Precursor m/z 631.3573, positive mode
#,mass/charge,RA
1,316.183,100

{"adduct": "[2M+H]+", "formula": "C18H22FN3O", "precursor_ion": "C36H45F2N6O2+", "instrument": "Bruker timsTOF Pro 2", "collision_energy": "20 eV", "ccs": "270.0"}
